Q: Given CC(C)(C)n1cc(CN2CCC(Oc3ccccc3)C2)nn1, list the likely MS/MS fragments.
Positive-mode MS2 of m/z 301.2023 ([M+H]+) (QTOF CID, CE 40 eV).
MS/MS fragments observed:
m/z: 70.0655 82.0657 83.0608 94.0656 106.0655 123.0920 124.0997 176.1074
Intensity: 9 12 60 16 19 43 52 100
assignment: [C4H8N+] [C5H8N+] - - [C7H8N+] [C7H11N2+] - [C11H14NO+]
